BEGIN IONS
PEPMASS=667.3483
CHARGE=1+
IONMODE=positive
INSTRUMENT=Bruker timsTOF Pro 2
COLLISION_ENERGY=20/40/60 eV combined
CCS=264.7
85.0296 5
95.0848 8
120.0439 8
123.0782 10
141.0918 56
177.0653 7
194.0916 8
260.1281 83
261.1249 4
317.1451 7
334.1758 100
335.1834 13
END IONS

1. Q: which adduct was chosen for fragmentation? [2M+H]+
2. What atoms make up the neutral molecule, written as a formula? C17H23N3O4
3. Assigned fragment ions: 334.1758 C17H24N3O4+, 260.1281 C15H18NO3+, 194.0916 C9H12N3O2+, 177.0653 C9H9N2O2+, 141.0918 C8H13O2+, 120.0439 C7H6NO+, 95.0848 C7H11+, 85.0296 C4H5O2+
4. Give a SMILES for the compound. NC(=O)CNC(=O)c1ccc(NC(=O)CCC2CCCCO2)cc1
